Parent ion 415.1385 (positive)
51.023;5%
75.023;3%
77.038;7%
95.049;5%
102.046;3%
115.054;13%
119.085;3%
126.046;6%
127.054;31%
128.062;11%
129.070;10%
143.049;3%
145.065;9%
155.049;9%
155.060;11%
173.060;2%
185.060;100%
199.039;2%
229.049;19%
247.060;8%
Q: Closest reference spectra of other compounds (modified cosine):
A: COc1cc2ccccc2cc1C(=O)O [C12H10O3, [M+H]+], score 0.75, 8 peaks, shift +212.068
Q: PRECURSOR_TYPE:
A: [M+H]+
Q: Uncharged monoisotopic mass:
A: 414.1315
Q: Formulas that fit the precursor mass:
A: C18H26F4O2S2 (+0.5 ppm), C22H22O8 (-0.6 ppm), C14H25F2N4O4PS (+2.4 ppm); 101 CHNOPSFCl formulas within 5 ppm
Q: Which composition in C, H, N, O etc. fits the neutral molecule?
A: C22H22O8
Q: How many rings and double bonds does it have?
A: 12
Q: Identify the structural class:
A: Podophyllotoxins
Q: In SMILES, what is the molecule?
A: COc1cc(C2c3cc4c(cc3C(O)C3COC(=O)C23)OCO4)cc(OC)c1OC
Q: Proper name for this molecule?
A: (-)-epipodophyllotoxin
Q: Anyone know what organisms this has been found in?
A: Sinopodophyllum hexandrum, Podophyllum peltatum, among others
Q: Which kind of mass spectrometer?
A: Orbitrap ID-X, MSn scans merged into one pseudo-MS2
Q: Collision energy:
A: NCE 15/20/40/60 merged
